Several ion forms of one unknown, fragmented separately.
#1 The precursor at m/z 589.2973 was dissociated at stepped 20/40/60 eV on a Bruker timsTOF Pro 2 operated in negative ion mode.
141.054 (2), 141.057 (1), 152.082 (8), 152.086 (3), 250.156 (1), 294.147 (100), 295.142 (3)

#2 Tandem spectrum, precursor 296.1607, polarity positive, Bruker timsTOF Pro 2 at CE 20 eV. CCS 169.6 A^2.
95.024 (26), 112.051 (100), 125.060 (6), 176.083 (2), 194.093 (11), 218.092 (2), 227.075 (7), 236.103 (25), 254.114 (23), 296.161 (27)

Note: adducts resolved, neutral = 295.1523 from 589.2973 as [2M-H]-, 295.1534 from 296.1607 as [M+H]+.
{"formula": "C14H21N3O4", "fragments": "from the [M+H]+ precursor, 254.114 C11H16N3O4+, 236.103 C11H14N3O3+, 194.093 C9H12N3O2+, 112.051 C4H6N3O+, 95.024 C4H3N2O+", "smiles": "CC(C)n1nccc1C(=O)NC1(CC(=O)O)CCOCC1"}
